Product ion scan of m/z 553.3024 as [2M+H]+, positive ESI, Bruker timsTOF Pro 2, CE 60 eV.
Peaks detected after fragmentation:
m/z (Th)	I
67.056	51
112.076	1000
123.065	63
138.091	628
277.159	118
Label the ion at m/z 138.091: C8H12NO+
Give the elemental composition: C15H20N2O3
Candidate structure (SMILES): Cc1ccc(NC(=O)C2CCCCC(=O)N2)c(C)c1O
